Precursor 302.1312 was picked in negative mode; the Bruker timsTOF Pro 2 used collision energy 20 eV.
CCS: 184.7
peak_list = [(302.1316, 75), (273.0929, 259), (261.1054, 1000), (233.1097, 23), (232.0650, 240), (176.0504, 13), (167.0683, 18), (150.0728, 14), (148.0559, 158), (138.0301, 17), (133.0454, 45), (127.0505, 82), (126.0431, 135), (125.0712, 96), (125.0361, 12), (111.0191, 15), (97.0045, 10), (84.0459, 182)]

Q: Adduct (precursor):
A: [M-H]-
Q: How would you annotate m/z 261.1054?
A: C14H14FN2O2-
Q: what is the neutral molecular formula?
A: C16H18FN3O2
Q: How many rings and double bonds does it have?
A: 9
Q: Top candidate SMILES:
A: CCc1onc(C)c1NC(=O)NC1CCc2cc(F)ccc21
